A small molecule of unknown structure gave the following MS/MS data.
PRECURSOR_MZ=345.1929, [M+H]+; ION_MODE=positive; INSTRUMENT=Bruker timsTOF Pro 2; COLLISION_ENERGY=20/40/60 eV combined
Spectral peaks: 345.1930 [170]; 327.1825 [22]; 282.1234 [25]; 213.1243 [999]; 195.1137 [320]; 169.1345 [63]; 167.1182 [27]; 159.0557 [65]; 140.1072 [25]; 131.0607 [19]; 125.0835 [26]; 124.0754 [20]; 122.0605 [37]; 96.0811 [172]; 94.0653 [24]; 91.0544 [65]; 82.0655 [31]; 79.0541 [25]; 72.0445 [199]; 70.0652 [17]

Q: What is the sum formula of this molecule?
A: C18H24N4O3
Q: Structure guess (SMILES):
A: Cc1ccc(-c2noc(N3CCCC(O)(CC(=O)N(C)C)C3)n2)cc1
